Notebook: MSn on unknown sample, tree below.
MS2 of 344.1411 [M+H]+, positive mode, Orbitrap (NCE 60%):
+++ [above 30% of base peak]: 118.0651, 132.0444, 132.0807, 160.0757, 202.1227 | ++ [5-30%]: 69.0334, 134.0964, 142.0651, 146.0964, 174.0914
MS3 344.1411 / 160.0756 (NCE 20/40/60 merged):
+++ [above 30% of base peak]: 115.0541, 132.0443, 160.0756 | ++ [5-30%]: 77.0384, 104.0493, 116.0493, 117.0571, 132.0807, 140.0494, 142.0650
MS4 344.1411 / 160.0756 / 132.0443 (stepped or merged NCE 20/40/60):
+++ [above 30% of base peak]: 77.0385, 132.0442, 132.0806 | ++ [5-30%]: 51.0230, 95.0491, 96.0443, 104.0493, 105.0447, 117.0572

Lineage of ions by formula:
C20H23ClNO2+, minus C10H13ClO gives C10H10NO+, minus C2H4 gives C8H6NO+
{"formula": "C20H22ClNO2", "name": "4-(4-Chloro-2-methyl-phenoxy)-1-(3,4-dihydro-2H-quinolin-1-yl)-butan-1-one", "smiles": "Cc1cc(Cl)ccc1OCCCC(=O)N1CCCc2ccccc21"}
